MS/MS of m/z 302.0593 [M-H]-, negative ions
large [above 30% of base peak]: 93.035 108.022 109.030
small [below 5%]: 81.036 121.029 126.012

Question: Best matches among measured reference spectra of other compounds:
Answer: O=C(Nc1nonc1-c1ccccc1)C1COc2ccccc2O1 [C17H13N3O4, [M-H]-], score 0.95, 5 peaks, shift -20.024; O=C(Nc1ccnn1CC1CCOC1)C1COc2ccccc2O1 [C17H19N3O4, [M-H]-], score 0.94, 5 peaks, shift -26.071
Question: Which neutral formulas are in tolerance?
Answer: C16H14ClNO3 (+1.2 ppm), C19H10FNO2 (-9.8 ppm), C13H18ClNO3S (-10.0 ppm); 56 CHNOPSFCl formulas within 10 ppm
Question: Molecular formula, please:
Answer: C16H14ClNO3
Question: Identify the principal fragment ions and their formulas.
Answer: 126.012 C6H5ClN-, 109.030 C6H5O2-, 93.035 C6H5O-
Question: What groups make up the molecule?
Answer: amide; benzene ring; aryl chloride
Question: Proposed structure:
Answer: CC1Oc2ccccc2OC1C(=O)Nc1cccc(Cl)c1
Question: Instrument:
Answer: Bruker timsTOF Pro 2
Question: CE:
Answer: 60 eV
Question: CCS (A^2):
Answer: 171.8
